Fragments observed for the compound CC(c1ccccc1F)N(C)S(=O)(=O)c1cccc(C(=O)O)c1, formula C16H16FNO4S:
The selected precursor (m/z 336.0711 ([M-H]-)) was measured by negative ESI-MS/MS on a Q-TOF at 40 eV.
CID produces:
63.9636 [138] O2S- | 64.9708 [290] HO2S- | 93.9969 [445] CH4NO2S- | 95.0307 [307] C6H4F- | 139.9934 [89] C6H4O2S- | 169.0210 [20] | 170.0275 [136] C7H8NO2S- | 196.0426 [27] | 216.0504 [1000] C9H11FNO2S-
CCS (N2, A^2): 173.6
